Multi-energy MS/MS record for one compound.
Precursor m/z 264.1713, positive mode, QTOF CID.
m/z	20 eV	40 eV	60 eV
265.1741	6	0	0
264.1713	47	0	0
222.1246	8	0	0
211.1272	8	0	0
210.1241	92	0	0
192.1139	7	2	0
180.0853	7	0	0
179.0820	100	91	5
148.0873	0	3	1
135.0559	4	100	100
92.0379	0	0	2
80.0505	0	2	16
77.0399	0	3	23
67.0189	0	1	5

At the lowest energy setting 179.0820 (C9H11N2O2+) is the base peak; at the highest, 135.0559 (C7H7N2O+) is.
Question: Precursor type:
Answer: [M+H]+
Question: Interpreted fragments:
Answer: 210.1241 C10H16N3O2+, 179.0820 C9H11N2O2+, 135.0559 C7H7N2O+, 80.0505 C5H6N+
Question: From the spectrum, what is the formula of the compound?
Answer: C14H21N3O2
Question: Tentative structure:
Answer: CC1Cc2c(C(=O)N(C)CC3CC3)n[nH]c2C(C)O1
Question: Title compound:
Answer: rac-(5R,7S)-N-(cyclopropylmethyl)-N,5,7-trimethyl-1H,4H,5H,7H-pyrano[3,4-c]pyrazole-3-carboxamide
